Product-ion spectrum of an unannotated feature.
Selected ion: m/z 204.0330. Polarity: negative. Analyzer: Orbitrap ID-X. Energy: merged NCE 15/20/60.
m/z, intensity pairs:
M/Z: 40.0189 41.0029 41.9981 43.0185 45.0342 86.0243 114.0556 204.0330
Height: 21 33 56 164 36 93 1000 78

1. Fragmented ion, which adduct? [M-H]-
2. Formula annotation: C7H11NO4S
3. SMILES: C1(C(=O)O)CSCN1C(=O)OCC
